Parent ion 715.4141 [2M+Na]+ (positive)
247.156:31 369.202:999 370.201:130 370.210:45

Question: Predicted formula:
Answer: C17H26N6O2
Question: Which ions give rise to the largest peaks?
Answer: 369.202 C17H26N6NaO2+, 247.156 C13H19N4O+
Question: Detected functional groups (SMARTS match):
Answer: amide, tertiary amine, morpholine, imidazole, pyrazole
Question: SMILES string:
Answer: CCN1CCOC(CNC(=O)Cc2cnn(C)c2)C1c1nccn1C
Question: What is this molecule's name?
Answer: N-{[(2S,3S)-4-ethyl-3-(1-methyl-1H-imidazol-2-yl)morpholin-2-yl]methyl}-2-(1-methyl-1H-pyrazol-4-yl)acetamide
Question: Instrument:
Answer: Bruker timsTOF Pro 2
Question: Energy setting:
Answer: 60 eV
Question: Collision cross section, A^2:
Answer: 261.0
